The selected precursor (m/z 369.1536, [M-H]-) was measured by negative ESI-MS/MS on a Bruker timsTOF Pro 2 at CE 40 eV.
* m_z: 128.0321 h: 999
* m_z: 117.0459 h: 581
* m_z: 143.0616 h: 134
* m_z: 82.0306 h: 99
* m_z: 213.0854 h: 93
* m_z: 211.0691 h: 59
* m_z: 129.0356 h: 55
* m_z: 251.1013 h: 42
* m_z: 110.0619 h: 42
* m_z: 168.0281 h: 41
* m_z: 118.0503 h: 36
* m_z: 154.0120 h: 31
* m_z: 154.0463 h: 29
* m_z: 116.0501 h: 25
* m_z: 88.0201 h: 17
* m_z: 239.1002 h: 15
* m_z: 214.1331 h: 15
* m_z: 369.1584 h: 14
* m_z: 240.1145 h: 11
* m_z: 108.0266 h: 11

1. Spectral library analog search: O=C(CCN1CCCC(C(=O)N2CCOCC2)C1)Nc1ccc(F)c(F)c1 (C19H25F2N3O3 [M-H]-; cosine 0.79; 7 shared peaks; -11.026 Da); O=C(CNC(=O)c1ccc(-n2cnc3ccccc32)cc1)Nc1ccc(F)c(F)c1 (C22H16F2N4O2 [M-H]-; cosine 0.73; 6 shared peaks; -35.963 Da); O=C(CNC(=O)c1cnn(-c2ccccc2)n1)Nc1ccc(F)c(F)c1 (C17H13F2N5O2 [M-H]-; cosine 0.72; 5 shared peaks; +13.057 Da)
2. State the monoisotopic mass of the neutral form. 370.1605
3. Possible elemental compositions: C11H23FN6O7 (-0.9 ppm), C20H20F2N4O (+1.0 ppm), C16H29Cl2FN2O2 (+5.0 ppm); 81 CHNOPSFCl formulas within 10 ppm
4. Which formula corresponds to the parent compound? C20H20F2N4O
5. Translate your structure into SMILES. N#Cc1ccccc1N1CCCN(CC(=O)Nc2ccc(F)c(F)c2)CC1
6. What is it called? 2-[4-(2-cyanophenyl)-1,4-diazepan-1-yl]-N-(3,4-difluorophenyl)acetamide
